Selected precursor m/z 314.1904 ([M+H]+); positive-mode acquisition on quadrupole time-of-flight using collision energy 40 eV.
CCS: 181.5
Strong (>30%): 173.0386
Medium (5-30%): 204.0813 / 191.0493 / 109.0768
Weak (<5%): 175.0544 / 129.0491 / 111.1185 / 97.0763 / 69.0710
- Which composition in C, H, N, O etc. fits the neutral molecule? C15H27N3O2S
- List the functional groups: sulfonamide, imidazole
- Output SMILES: CCn1cc(S(=O)(=O)N(C)C2CCC(C)(C)CC2)nc1C
